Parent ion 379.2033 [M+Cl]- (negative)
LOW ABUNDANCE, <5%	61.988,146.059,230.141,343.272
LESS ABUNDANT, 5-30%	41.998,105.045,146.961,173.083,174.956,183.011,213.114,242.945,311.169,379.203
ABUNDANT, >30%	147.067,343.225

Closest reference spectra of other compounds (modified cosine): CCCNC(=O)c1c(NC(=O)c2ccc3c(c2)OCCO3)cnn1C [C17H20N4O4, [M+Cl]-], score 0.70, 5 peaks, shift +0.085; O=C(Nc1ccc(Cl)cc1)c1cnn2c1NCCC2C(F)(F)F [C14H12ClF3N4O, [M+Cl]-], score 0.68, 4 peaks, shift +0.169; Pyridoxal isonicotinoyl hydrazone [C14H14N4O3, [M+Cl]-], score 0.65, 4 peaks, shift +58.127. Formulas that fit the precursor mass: C17H32F4O2 (+0.2 ppm), C16H33N4O2P (-0.6 ppm), C15H29FN6O2 (+0.9 ppm), C17H33ClN4O (-1.1 ppm), C18H28N6O (+4.2 ppm); 10 CHNOPSFCl formulas within 5 ppm. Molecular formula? C18H28N6O. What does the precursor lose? ClH (hydrogen chloride) to 343.225. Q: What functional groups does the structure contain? amide, tertiary amine, pyrimidine. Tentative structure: CCN(CC)CC(=O)NCC1CC(Nc2ncnc3cc(C)[nH]c23)C1. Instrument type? Orbitrap ID-X. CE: merged NCE 20/30/60.
